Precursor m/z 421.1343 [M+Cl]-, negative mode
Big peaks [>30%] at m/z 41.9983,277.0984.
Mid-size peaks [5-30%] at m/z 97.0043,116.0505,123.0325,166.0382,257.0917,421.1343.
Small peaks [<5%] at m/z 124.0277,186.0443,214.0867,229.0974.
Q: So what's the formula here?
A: C21H23FN2O4
Q: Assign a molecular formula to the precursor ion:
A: C21H23ClFN2O4-
Q: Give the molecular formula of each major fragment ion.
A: 277.0984 C17H13N2O2-, 229.0974 C13H13N2O2-, 214.0867 C13H12NO2-, 186.0443 C7H7FN2O3-, 166.0382 C7H6N2O3-, 116.0505 C8H6N-, 41.9983 CNO-
Q: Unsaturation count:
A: 11
Q: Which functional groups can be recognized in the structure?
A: amide; ketone; carbamate; benzene ring
Q: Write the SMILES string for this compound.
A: CC(NC(=O)C(Cc1ccccc1)NC(=O)OCc1ccccc1)C(=O)CF
Q: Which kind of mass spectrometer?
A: Orbitrap ID-X, MSn scans merged into one pseudo-MS2
Q: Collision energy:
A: stepped or merged NCE 15/20/40/60
